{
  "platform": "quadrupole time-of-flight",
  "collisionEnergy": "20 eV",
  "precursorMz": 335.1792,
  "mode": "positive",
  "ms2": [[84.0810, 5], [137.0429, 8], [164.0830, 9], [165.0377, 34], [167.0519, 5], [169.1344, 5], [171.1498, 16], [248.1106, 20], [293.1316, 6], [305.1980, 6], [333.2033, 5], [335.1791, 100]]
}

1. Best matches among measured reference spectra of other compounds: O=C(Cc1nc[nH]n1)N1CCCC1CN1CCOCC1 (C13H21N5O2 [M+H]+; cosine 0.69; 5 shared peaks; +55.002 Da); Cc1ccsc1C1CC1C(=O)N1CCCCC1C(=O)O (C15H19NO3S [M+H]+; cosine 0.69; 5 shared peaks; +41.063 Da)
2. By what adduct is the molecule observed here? [M+H]+
3. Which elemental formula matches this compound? C18H26N2O2S
4. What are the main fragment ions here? 248.1106 C14H18NOS+; 171.1498 C9H19N2O+; 165.0377 C9H9OS+
5. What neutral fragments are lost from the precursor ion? C4H9NO (morpholine) to 248.1106
6. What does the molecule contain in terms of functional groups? amide, tertiary amine, morpholine, pyrrolidine, thiophene
7. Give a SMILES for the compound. Cc1ccc(C2CC2C(=O)N2CC(C)C(N3CCOCC3)C2)s1
